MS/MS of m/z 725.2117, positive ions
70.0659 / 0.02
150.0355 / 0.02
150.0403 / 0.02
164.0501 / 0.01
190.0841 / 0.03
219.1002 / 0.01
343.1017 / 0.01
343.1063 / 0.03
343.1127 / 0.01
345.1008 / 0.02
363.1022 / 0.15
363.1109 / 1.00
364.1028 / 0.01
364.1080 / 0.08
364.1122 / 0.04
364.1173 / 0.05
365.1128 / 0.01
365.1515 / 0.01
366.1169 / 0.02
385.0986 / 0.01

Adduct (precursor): [2M+H]+. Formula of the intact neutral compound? C14H17F3N4O2S. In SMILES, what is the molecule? N#CC1(CS(=O)(=O)NCC2CCc3nc(C(F)(F)F)cn3C2)CC1. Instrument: Bruker timsTOF Pro 2. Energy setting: 60 eV. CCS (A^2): 235.6.
